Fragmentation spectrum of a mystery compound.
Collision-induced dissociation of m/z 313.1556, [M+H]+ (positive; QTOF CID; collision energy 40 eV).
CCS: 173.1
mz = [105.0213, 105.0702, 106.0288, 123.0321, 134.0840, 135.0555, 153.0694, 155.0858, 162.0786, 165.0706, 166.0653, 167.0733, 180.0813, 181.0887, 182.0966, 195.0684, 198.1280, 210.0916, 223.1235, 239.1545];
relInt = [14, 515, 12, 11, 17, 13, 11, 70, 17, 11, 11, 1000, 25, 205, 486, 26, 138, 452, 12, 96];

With [M+H]+ as the ion type, we get M = 313.1556 - 1.0073 = 312.1483.
36 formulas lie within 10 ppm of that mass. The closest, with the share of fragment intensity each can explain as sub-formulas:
C18H20N2O3 +3.0 ppm, 99%
C16H17FN6 -5.0 ppm, 82%
C11H17FN8O2 +7.9 ppm, 99%
C13H18F2N6O -8.6 ppm, 82%
Coverage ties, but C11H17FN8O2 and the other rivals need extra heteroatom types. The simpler C18H20N2O3 is right (+3.0 ppm; RDBE 10).
Assigned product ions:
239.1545 C16H19N2+, loss of C2H2O3
105.0702 C8H9+, loss of C10H12N2O3
Everything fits 4-{methyl[1-(2-methylphenyl)propan-2-yl]carbamoyl}pyridine-2-carboxylic acid, C18H20N2O3, SMILES c1cccc(C)c1CC(C)N(C)C(=O)c1ccnc(C(=O)O)c1.
